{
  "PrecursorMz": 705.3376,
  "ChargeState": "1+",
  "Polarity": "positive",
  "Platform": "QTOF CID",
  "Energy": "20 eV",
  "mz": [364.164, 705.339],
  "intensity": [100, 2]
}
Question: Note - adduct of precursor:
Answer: [2M+Na]+
Question: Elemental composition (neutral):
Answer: C19H23N3O3
Question: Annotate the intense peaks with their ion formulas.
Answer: 364.164 C19H23N3NaO3+
Question: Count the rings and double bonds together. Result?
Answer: 10
